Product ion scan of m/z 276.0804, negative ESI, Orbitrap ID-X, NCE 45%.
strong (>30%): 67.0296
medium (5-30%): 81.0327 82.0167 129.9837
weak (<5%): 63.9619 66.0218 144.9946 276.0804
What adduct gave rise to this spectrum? [M-H]-. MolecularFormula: C13H15N3O2S. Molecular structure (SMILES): O=S(=O)(NC1CCCc2ccccc21)c1cn[nH]c1.
